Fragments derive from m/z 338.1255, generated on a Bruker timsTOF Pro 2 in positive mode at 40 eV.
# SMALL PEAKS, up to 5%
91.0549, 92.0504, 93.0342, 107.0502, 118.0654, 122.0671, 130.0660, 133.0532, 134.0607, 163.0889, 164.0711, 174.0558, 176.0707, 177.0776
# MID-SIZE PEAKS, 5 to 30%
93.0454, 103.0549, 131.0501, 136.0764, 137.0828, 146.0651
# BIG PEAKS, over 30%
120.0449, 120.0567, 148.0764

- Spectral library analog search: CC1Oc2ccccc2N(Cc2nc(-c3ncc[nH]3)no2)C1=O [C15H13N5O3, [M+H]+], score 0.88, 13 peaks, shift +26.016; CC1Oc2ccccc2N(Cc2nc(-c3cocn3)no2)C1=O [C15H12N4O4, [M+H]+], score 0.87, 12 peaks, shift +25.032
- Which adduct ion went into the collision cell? [M+H]+
- neutral_monoisotopic_mass: 337.1175
- So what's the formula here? C17H15N5O3
- Annotate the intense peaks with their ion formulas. 148.0764 C9H10NO+; 120.0449 C7H6NO+; 93.0454 C5H5N2+
- 2D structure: Cc1ccnc(-c2noc(CN3C(=O)C(C)Oc4ccccc43)n2)n1
